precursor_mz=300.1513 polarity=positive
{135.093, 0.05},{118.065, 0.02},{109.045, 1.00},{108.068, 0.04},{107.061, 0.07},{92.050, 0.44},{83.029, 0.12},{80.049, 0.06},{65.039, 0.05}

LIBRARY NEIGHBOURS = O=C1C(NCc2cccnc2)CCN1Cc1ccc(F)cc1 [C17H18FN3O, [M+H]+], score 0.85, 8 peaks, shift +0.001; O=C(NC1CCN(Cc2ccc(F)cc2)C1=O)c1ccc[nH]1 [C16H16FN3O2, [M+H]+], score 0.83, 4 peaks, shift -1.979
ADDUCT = [M+H]+
CANDIDATE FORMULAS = C17H18FN3O (+2.1 ppm), C9H22FN5O3S (+4.3 ppm), C9H17N9O3 (-4.7 ppm), C11H23ClFN3O3 (+9.4 ppm); 25 CHNOPSFCl formulas within 10 ppm
FORMULA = C17H18FN3O
FRAGMENTS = 109.045 C7H6F+, 108.068 C6H8N2+, 107.061 C6H7N2+, 92.050 C6H6N+, 80.049 C5H6N+
NAME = 1-[(4-fluorophenyl)methyl]-3-{[(pyridin-2-yl)methyl]amino}pyrrolidin-2-one
SMILES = C1CC(NCc2ccccn2)C(=O)N1Cc1ccc(F)cc1
INSTRUMENT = Bruker timsTOF Pro 2
COLLISION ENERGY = 60 eV
CCS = 169.7
